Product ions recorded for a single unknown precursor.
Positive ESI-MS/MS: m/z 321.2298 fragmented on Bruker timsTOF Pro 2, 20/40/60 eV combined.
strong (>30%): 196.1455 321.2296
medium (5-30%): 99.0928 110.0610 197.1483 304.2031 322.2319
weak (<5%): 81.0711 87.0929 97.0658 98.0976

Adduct [M+H]+ -> M = 321.2298 - 1.0073 = 320.2225 Da
Mass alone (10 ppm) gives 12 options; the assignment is C17H28N4O2, error +4.1 ppm, RDBE 6.
Observed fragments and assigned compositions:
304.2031 C17H26N3O2+, loss of ammonia (H3N)
196.1455 C10H18N3O+, loss of C7H11NO
110.0610 C6H8NO+, loss of C11H21N3O
99.0928 C5H11N2+, loss of C12H18N2O2
98.0976 C6H12N+, loss of C11H17N3O2
87.0929 C4H11N2+, loss of C13H18N2O2
Compound: Cc1nc(CN2CCN(C(=O)C3(CN)CCCC3)CC2)oc1C; Formula: C17H28N4O2
